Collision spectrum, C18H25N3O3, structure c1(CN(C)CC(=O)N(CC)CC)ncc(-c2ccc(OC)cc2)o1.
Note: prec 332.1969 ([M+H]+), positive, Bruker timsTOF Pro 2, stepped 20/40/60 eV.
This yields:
(133.0653 1.00)|(188.0714 0.95) C11H10NO2+|(135.0447 0.12)|(118.0418 0.08)|(77.0387 0.04) C6H5+|(332.1966 0.04) C18H26N3O3+|(103.0544 0.04)|(79.0543 0.03) C6H7+|(90.0465 0.03) C7H6+|(157.1343 0.02) C8H17N2O+|(105.0703 0.02)|(86.0965 0.02) C5H12N+
